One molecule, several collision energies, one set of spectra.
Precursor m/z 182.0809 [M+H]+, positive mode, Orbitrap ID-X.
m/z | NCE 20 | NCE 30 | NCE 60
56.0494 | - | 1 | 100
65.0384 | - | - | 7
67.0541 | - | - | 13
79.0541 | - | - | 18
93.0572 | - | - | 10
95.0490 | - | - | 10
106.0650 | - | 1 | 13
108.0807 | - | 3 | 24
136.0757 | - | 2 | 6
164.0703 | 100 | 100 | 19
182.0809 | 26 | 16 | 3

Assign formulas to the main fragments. 164.0703 C9H10NO2+, 108.0807 C7H10N+, 106.0650 C7H8N+, 93.0572 C6H7N+. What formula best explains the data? C9H11NO3. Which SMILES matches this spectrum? Cc1cc(C)n(C)c(=O)c1C(=O)O.
